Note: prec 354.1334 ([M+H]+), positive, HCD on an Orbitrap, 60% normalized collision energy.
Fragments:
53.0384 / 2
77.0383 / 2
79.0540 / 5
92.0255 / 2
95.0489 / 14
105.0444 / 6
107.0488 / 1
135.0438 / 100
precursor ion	C20H20NO5+
fragments	135.0438 C8H7O2+; 95.0489 C6H7O+; 79.0540 C6H7+
formula	C20H19NO5
rdbe	12
smiles	CCOC(=O)c1oc2cc(NC(=O)c3ccccc3OC)ccc2c1C
